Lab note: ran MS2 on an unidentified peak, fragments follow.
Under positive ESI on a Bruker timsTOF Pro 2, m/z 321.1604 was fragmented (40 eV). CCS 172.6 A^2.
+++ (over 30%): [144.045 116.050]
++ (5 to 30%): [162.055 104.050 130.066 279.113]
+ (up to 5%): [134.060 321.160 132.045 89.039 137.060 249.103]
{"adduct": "[M+H]+", "neutral_mass": "320.1525", "precursor_ion": "C20H21N2O2+", "fragments": "162.055 C9H8NO2+, 144.045 C9H6NO+, 116.050 C8H6N+", "formula": "C20H20N2O2", "rdbe": "12", "groups": "amide; methoxy; nitrile; benzene ring", "smiles": "COc1cccc2c1CCCCN2C(=O)c1cccc(CC#N)c1"}
